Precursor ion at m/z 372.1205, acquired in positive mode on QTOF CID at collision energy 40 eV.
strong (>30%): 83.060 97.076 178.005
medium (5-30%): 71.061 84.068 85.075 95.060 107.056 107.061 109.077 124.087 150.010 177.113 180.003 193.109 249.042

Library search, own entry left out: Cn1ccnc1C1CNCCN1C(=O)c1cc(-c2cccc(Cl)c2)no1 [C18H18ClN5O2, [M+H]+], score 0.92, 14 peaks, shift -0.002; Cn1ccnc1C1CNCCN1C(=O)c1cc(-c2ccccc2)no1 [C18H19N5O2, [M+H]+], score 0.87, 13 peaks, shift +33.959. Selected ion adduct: [M+Na]+. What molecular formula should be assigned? C16H20ClN5O2. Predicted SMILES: Cn1cc(C(=O)NCC2CCCN2C(=O)c2cc(Cl)cn2C)cn1.
